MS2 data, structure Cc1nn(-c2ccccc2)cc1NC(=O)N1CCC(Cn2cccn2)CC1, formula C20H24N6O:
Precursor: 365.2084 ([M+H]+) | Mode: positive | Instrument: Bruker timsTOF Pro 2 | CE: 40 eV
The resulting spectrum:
79.0549 : 11
81.0452 : 16
81.0704 : 24
98.0968 : 36
124.0761 : 12
157.0766 : 19
192.1135 : 100
200.0823 : 85
